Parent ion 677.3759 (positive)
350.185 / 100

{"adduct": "[2M+Na]+", "formula": "C19H25N3O2", "fragments": "350.185 C19H25N3NaO2+", "instrument": "Bruker timsTOF Pro 2", "collision_energy": "20 eV", "ccs": "256.9"}
